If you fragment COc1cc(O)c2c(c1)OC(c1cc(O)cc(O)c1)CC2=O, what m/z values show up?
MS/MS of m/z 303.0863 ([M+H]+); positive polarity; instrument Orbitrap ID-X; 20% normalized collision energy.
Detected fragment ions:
163.039:100; 167.034:66; 185.045:23; 303.087:79
